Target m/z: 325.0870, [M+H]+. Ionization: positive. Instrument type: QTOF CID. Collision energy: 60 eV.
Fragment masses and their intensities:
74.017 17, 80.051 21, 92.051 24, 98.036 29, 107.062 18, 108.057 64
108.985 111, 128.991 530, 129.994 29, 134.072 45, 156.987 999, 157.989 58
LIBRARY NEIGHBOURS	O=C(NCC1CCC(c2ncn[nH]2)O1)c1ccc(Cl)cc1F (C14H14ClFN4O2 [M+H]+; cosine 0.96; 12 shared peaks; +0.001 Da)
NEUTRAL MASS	324.0789
FORMULA	C14H14ClFN4O2
SMILES	c1(C2CCC(CNC(=O)c3c(F)cccc3Cl)O2)ncn[nH]1
